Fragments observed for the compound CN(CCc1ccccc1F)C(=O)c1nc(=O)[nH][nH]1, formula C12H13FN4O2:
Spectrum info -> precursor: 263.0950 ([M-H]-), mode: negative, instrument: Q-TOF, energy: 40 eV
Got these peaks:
strong (>30%): 84.023 97.029 109.045 141.042
medium (5-30%): 84.021 109.049
CCS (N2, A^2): 159.7
